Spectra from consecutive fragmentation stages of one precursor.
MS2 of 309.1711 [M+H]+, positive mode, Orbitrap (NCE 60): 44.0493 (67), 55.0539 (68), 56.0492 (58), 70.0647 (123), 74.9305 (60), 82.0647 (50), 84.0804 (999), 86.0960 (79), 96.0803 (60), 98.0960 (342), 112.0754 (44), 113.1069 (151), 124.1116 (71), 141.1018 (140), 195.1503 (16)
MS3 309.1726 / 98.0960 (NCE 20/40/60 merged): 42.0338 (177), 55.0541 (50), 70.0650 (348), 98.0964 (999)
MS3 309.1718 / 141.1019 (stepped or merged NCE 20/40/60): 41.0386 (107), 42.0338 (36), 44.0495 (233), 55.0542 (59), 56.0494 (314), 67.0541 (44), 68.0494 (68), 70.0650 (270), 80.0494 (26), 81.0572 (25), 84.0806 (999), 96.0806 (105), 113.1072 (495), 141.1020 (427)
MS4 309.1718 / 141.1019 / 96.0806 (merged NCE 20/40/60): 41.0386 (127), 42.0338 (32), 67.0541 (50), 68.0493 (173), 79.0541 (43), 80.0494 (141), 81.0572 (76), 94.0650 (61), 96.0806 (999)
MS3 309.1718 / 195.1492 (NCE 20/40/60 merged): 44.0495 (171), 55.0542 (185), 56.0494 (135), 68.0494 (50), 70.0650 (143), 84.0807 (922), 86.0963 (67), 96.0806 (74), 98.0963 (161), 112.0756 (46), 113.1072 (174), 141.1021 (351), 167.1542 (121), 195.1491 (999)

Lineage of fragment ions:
C15H22FN4O2+, minus C9H10FN3O2 gives C6H12N+
C15H22FN4O2+, minus C8H9FN2O gives C7H13N2O+, minus CH3NO gives C6H10N+
C15H22FN4O2+, minus C4H3FN2O gives C11H19N2O+
What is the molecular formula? C15H21FN4O2. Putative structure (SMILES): O=C1NCCCCC1N1CCC(Oc2ncc(F)cn2)CC1.
